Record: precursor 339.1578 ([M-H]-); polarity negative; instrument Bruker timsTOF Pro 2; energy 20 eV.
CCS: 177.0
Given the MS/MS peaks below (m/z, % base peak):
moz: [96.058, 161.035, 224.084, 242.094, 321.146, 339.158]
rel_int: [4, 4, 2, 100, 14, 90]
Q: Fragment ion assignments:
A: 321.146 C17H17N6O-, 242.094 C13H12N3O2-, 96.058 C4H6N3-
Q: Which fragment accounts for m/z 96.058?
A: C4H6N3-
Q: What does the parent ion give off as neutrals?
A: H2O (water) to 321.146
Q: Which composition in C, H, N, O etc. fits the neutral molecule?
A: C17H20N6O2
Q: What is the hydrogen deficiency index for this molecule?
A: 11
Q: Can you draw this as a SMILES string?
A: Cn1cnnc1CC1(O)CCCN(C(=O)c2cccc3cn[nH]c23)C1
